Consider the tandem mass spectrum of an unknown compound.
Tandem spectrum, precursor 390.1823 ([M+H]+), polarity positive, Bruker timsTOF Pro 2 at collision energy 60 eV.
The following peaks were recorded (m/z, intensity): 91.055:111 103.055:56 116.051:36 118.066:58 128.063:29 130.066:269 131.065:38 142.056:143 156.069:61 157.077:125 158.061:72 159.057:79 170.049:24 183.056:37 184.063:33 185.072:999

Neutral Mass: 389.1739
Formula: C23H23N3O3
Rdbe: 14
Smiles: Cc1ccccc1-n1cc(C(=O)N2CCC(C(=O)O)(c3ccccc3)CC2)cn1
